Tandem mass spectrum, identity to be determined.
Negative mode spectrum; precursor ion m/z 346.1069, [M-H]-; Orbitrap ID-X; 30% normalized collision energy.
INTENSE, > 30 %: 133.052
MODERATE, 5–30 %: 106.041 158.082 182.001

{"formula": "C16H18ClN5O2", "smiles": "CCOc1c(Cl)cc(CNc2ccc3nc(C)nn3n2)cc1OC"}
